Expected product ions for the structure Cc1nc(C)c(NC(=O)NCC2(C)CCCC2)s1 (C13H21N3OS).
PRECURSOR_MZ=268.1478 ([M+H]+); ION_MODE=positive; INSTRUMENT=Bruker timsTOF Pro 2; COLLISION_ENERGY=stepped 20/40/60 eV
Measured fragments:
strong (>30%): 155.028 268.148
medium (5-30%): 129.048 70.996 114.001
weak (<5%): 70.029 88.022 85.970 102.038 114.128 86.006
CCS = 171.0
